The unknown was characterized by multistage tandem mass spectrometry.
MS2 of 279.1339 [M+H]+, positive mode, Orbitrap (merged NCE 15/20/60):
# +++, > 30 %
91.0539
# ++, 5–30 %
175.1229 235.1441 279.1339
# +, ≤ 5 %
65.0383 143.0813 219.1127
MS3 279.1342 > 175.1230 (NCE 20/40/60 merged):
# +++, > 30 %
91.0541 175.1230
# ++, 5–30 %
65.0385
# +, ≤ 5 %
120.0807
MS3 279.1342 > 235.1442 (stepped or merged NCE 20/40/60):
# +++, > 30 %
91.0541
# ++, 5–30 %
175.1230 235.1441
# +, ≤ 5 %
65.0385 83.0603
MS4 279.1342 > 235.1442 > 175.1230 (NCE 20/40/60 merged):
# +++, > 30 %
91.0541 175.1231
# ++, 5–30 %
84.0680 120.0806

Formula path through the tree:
C14H19N2O4+ -(C3H4O4)-> C11H15N2+
C14H19N2O4+ -(CO2)-> C13H19N2O2+ -(C2H4O2)-> C11H15N2+
1. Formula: C14H18N2O4
2. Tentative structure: c1cccc(COC(=O)N2CCNCC2C(=O)OC)c1
